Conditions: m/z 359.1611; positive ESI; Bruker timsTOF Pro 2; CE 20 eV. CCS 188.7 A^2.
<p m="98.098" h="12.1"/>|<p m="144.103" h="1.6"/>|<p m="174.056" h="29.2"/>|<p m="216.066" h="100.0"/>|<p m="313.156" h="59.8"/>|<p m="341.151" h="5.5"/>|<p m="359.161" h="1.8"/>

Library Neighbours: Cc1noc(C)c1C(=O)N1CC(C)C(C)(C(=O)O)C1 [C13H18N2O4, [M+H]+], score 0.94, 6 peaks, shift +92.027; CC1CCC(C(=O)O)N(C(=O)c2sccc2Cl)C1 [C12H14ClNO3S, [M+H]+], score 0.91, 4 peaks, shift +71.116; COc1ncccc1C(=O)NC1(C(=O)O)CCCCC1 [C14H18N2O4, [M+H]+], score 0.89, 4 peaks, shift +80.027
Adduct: [M+H]+
Candidate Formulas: C19H22N2O5 (+2.7 ppm), C19H23ClN4O (-6.2 ppm), C14H22F4N2O4 (+6.3 ppm), C16H32ClFOS2 (-8.1 ppm); 72 CHNOPSFCl formulas within 10 ppm
Formula: C19H22N2O5
Fragments: 341.151 C19H21N2O4+; 313.156 C18H21N2O3+; 216.066 C12H10NO3+; 174.056 C10H8NO2+; 98.098 C6H12N+
Name: 1-[3-(5-methyl-1,3-dioxo-2,3-dihydro-1H-isoindol-2-yl)propanamido]cyclohexane-1-carboxylic acid
Smiles: C1CCCCC1(NC(=O)CCN1C(=O)c2ccc(C)cc2C1=O)C(=O)O
